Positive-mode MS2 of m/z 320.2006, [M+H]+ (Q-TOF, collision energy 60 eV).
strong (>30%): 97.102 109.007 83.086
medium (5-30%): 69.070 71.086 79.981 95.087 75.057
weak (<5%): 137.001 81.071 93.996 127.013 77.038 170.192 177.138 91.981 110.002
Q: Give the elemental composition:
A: C14H29N3O3S
Q: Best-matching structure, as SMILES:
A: CCC(C)(C)C1CCC(NC(=O)CNS(=O)(=O)NC)CC1
Q: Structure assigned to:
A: N-[4-(2-methylbutan-2-yl)cyclohexyl]-2-[(methylsulfamoyl)amino]acetamide
